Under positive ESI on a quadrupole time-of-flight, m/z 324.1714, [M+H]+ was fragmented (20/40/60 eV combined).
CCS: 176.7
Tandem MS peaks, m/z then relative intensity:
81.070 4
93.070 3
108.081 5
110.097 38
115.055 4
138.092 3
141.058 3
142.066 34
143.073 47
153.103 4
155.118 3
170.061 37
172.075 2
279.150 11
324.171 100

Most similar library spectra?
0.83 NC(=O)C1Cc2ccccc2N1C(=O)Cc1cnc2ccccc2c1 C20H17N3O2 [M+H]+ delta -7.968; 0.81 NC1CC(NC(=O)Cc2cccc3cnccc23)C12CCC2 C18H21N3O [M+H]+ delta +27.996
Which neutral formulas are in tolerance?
C19H21N3O2 (+2.3 ppm), C9H22FN9OS (-3.3 ppm), C14H22ClN7 (+5.0 ppm), C12H18FN9O (+7.1 ppm), C14H19F2N7 (-8.9 ppm); 28 CHNOPSFCl formulas within 10 ppm
Formula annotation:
C19H21N3O2
SMILES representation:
c1ccc2ncccc2c1CC(=O)N1CC2CCCC2(C(N)=O)C1
